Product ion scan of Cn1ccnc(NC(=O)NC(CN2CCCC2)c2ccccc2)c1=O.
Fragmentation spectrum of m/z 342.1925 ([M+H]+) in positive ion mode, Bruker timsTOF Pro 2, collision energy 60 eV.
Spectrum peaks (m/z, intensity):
91.0548   25 (C7H7+)
105.0704   59 (C8H9+)
117.0602   19
130.0655   17 (C9H8N+)
132.0811   24 (C9H10N+)
170.0973   13 (C12H12N+)
172.1127   18 (C12H14N+)
174.1283   100 (C12H16N+)
